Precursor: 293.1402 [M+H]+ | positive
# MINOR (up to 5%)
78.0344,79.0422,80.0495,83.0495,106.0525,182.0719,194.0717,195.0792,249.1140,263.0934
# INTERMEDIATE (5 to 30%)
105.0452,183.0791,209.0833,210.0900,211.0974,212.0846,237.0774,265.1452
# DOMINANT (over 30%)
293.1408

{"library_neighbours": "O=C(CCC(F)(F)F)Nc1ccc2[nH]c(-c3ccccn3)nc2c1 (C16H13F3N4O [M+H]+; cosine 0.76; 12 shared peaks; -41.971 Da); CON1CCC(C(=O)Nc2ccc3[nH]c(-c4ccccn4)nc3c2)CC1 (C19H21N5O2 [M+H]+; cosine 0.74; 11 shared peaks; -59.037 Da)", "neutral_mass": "292.1324", "formula": "C17H16N4O", "fragments": "265.1452 C16H17N4+, 237.0774 C13H9N4O+, 212.0846 C12H10N3O+, 211.0974 C12H11N4+, 209.0833 C12H9N4+", "smiles": "CC1(C(=O)Nc2ccc3[nH]c(-c4ccccn4)nc3c2)CC1", "instrument": "Bruker timsTOF Pro 2", "collision_energy": "stepped 20/40/60 eV", "ccs": "175.6"}
